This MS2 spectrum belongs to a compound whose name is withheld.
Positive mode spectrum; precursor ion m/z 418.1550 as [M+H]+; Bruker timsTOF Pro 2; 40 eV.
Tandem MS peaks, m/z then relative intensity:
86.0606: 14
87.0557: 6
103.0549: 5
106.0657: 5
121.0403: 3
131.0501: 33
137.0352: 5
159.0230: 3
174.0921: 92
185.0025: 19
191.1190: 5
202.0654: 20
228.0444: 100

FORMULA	C19H23N5O4S
SMILES	CN(C)S(=O)(=O)c1ccc(NC(=O)N2CCNC(=O)CC2c2ccccc2)nc1
